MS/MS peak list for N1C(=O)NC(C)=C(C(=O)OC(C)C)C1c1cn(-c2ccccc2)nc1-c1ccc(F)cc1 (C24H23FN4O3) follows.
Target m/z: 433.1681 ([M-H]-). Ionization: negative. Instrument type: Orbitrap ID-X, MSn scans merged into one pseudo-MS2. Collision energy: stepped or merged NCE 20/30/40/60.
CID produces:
picco 433.171: 6
picco 195.077: 100
picco 153.030: 36
picco 109.041: 84
picco 108.033: 13
picco 41.998: 36
